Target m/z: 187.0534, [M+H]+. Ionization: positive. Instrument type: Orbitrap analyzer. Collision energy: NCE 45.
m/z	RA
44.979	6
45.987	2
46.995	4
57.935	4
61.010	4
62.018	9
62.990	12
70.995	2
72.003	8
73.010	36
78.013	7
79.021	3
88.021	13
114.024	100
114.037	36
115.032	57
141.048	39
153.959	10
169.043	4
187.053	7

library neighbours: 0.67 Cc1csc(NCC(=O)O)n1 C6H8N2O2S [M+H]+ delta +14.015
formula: C7H10N2O2S
fragments: 169.043 C7H9N2OS+; 141.048 C6H9N2S+; 115.032 C4H7N2S+; 114.024 C4H6N2S+
neutral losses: H2O (water) to 169.043, CH2O2 (formic acid (or H2O + CO)) to 141.048
groups: carboxylic acid; thiazole
smiles: Cc1csc(NC(C)C(=O)O)n1
